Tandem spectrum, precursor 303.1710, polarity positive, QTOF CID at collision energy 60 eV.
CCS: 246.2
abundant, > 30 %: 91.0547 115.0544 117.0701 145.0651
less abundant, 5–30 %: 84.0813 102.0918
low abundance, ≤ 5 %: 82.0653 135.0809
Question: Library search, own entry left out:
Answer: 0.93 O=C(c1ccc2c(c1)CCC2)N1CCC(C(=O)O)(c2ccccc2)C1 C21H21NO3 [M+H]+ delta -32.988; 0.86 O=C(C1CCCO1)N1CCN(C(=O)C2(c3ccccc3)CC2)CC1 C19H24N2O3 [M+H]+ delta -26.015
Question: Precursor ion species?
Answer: [M+H]+
Question: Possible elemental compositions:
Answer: C14H23FN2O4 (-1.5 ppm), C17H22N2O3 (+2.3 ppm), C11H24F2N2O5 (-5.3 ppm); 21 CHNOPSFCl formulas within 10 ppm
Question: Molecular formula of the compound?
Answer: C17H22N2O3
Question: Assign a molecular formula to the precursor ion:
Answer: C17H23N2O3+
Question: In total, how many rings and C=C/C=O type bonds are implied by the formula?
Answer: 8
Question: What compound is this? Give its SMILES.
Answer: C1CCc2cc(C(=O)NCC(=O)N3CCC(CO)C3)ccc21
